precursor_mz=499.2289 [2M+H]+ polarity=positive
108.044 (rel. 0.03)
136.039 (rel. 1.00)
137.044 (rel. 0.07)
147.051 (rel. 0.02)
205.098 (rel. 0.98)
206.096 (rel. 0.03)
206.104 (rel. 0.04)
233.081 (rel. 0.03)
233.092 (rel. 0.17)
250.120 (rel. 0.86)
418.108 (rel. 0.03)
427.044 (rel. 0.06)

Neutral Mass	249.1113
Formula	C12H15N3O3
Groups	amide; pyridine; pyrrolidine
Smiles	Cc1cc(C(=O)N2CCCC2C(N)=O)cc(O)n1
Name	(2S)-1-(2-hydroxy-6-methylpyridine-4-carbonyl)pyrrolidine-2-carboxamide
Instrument	Bruker timsTOF Pro 2
Collision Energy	20/40/60 eV combined
Ccs	212.6
